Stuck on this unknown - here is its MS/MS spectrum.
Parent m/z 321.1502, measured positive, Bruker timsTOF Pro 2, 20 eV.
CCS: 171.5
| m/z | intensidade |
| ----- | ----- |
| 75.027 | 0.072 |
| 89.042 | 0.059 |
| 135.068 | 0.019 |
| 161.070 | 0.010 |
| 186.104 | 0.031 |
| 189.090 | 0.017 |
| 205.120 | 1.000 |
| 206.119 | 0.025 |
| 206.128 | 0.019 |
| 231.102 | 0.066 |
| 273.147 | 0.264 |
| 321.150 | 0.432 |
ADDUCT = [M+H]+
NEUTRAL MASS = 320.1419
PRECURSOR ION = C14H21N6OS+
FRAGMENTS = 273.147 C13H17N6O+, 205.120 C9H13N6+, 89.042 C4H9S+, 75.027 C3H7S+
FORMULA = C14H20N6OS
GROUPS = amide; aniline nitrogen; thioether; piperazine
SMILES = CSC(C)CC(=O)N1CCN(c2cncc3ncnn23)CC1
